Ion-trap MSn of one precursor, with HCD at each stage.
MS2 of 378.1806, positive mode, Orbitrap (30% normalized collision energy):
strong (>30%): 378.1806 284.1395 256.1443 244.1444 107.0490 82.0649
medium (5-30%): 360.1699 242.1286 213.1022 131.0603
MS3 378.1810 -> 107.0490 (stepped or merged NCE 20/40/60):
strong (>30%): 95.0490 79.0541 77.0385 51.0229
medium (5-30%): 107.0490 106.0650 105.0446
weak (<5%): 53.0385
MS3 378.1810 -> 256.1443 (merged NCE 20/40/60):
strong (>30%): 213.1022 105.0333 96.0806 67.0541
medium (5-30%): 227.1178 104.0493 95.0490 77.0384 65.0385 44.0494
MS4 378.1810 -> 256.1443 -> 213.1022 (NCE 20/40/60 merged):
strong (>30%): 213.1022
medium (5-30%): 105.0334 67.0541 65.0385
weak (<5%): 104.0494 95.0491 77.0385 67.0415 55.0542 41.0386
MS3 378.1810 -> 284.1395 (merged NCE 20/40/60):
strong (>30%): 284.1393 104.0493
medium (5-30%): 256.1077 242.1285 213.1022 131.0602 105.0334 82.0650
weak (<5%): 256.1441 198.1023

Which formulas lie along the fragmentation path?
C22H24N3O3+ -(C15H17N3O2)-> C7H7O+
C22H24N3O3+ -(C7H6O2)-> C15H18N3O+ -(C2H5N)-> C13H13N2O+
C22H24N3O3+ -(C6H6O)-> C16H18N3O2+
{"adduct": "[M+H]+", "formula": "C22H23N3O3", "name": "2-PHENOXY-1-{4-[(5-PHENYL-1,3,4-OXADIAZOL-2-YL)METHYL]PIPERIDIN-1-YL}ETHAN-1-ONE", "smiles": "O=C(COc1ccccc1)N1CCC(Cc2nnc(-c3ccccc3)o2)CC1"}
